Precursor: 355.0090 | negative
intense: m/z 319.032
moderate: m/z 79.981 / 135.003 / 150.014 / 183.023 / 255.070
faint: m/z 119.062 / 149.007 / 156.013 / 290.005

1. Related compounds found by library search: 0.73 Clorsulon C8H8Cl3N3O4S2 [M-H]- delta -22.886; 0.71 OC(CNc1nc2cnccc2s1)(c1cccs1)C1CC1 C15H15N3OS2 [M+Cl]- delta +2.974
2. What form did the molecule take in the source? [M+Cl]-
3. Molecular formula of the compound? C13H12N4O2S2
4. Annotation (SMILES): n1cnc(NCc2cccc(S(N)(=O)=O)c2)c2sccc12
5. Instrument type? Bruker timsTOF Pro 2
6. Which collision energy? 40 eV
7. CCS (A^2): 175.7
